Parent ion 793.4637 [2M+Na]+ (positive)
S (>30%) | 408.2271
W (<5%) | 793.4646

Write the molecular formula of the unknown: C22H31N3O3. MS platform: Bruker timsTOF Pro 2. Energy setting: 20 eV. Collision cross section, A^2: 287.5.
